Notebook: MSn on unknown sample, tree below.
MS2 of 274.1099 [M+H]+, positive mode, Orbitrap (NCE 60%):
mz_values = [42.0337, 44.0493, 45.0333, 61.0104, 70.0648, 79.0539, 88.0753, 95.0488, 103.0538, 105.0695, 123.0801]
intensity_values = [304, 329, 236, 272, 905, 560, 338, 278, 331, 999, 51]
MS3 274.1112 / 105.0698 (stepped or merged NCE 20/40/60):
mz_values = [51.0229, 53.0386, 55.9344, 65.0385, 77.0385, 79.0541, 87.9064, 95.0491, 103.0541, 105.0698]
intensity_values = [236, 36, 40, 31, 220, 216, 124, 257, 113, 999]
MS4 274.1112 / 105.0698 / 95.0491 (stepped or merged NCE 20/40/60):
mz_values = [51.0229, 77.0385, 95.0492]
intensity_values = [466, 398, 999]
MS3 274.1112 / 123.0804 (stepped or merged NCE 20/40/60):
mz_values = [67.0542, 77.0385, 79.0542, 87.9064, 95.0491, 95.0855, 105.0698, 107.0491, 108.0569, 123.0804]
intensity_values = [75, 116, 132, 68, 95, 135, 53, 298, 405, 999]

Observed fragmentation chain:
C12H20NO4S+, minus C4H11NO4S gives C8H9+
Based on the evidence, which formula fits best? C12H19NO4S. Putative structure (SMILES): Cc1ccc(S(=O)(=O)N(CCO)CCO)c(C)c1. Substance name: N,N-bis(2-hydroxyethyl)-2,4-dimethylbenzenesulfonamide.
